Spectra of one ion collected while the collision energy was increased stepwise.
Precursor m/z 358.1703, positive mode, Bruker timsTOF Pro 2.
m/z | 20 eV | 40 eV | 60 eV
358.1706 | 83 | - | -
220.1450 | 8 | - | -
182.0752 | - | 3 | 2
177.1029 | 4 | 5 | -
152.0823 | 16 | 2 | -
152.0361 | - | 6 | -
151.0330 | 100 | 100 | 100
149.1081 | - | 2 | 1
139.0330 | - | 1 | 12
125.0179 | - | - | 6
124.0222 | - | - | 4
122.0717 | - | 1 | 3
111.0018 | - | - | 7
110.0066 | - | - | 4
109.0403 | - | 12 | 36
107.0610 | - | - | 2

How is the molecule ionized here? [M+H]+
Identify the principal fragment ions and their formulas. 152.0823 C7H10N3O+, 151.0330 C7H7N2S+, 139.0330 C6H7N2S+, 109.0403 C5H5N2O+
Empirical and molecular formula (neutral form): C18H23N5OS
What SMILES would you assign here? Cc1nc2sccn2c1CN(C)C(=O)c1cc(C)n(C(C)C2CC2)n1
